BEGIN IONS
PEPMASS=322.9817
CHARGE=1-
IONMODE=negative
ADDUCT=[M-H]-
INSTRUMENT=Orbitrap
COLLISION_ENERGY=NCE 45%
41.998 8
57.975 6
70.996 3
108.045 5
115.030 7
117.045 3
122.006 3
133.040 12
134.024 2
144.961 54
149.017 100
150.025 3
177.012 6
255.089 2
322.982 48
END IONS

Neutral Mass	323.9891
Formula	C14H10Cl2N2OS
Precursor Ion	C14H9Cl2N2OS-
Diagnostic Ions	41.998 = cyanate
Smiles	Cc1sc(NC(=O)c2ccc(Cl)cc2Cl)c(C#N)c1C
